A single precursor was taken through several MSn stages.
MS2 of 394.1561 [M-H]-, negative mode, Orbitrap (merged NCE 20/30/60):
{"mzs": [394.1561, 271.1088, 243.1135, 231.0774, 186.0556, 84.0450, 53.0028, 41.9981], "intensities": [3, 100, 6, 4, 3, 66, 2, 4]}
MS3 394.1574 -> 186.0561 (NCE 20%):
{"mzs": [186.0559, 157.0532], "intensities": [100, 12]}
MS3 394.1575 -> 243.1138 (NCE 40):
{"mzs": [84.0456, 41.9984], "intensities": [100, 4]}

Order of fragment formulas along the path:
C22H21FN3O3- -(C11H13FN2O)-> C11H8NO2-
C22H21FN3O3- -(C8H6FNO)-> C14H15N2O2-
Which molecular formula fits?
C22H22FN3O3
Structure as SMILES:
O=C(Nc1ccc(CN2CCCC2=O)cc1)C1CC(=O)N(c2ccccc2F)C1
